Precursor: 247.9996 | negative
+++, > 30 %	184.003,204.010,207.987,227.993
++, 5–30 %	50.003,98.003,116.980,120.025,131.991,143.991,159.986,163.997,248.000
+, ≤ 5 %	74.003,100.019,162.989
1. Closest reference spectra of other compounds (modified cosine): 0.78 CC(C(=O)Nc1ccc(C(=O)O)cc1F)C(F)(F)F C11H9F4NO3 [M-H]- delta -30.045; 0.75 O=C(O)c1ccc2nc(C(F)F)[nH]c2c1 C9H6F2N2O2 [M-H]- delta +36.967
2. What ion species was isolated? [M-H]-
3. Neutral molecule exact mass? 249.0071
4. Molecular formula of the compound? C9H6F3NO2S
5. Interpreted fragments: 227.993 C9H4F2NO2S-; 207.987 C9H3FNO2S-; 204.010 C8H5F3NS-; 184.003 C8H4F2NS-; 116.980 C7HS-
6. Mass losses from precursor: FH (hydrogen fluoride) to 227.993, CO2 (carbon dioxide) to 204.010
7. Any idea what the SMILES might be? O=C(O)c1cc2sccc2n1CC(F)(F)F
8. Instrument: Orbitrap ID-X
9. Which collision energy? NCE 15/20/60 merged
